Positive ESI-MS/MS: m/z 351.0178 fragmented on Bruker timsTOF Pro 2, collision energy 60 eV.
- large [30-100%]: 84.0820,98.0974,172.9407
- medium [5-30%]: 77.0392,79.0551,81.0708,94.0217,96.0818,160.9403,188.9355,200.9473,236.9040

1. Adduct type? [M+H]+
2. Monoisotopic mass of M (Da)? 350.0100
3. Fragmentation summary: 172.9407 C6H3BrF+, 98.0974 C6H12N+, 96.0818 C6H10N+, 94.0217 C6H3F+, 84.0820 C5H10N+, 81.0708 C6H9+
4. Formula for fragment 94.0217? C6H3F+
5. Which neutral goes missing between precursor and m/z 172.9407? C6H14N2O2S
6. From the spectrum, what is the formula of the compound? C12H16BrFN2O2S
7. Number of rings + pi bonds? 5
8. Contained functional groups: secondary amine; sulfonamide; benzene ring; piperidine; aryl fluoride; aryl bromide
9. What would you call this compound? 2-bromo-6-fluoro-N-[(piperidin-2-yl)methyl]benzene-1-sulfonamide
10. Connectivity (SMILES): O=S(=O)(NCC1CCCCN1)c1c(F)cccc1Br
